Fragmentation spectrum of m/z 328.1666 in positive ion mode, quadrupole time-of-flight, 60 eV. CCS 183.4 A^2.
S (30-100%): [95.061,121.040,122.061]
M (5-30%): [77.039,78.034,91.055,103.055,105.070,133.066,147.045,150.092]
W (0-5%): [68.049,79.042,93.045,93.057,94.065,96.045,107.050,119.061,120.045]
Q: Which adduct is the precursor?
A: [M+H]+
Q: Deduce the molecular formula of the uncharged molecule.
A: C18H21N3O3
Q: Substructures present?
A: amide, benzene ring, pyridine
Q: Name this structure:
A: 3-acetamido-3-(2-ethoxyphenyl)-N-(pyridin-4-yl)propanamide
Q: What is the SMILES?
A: CCOc1ccccc1C(CC(=O)Nc1ccncc1)NC(C)=O
